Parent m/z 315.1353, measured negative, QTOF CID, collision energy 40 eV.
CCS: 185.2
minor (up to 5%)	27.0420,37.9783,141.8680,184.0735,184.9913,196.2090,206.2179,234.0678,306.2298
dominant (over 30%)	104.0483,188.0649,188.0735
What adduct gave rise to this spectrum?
[M-H]-
Candidate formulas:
C17H20N2O4 (+0.9 ppm), C10H17F5N6 (-2.9 ppm), C17H20F4O (-7.8 ppm), C10H25N2O7P (+8.3 ppm); 47 CHNOPSFCl formulas within 10 ppm
Formula:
C17H20N2O4
Major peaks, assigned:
188.0735 C11H10NO2-
Best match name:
3-({[1-(cyclopropylmethyl)-5-oxopyrrolidin-3-yl]formamido}methyl)benzoic acid
Structure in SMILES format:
O=C(O)c1cccc(CNC(=O)C2CC(=O)N(CC3CC3)C2)c1
